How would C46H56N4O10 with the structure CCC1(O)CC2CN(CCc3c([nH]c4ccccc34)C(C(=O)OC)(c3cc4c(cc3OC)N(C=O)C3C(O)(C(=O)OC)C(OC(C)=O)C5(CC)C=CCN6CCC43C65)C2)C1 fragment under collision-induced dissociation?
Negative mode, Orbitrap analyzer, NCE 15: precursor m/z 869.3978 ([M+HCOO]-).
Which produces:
59.013 [100] C2H3O2-; 733.362 [34] C43H49N4O7-; 823.390 [60] C46H55N4O10-
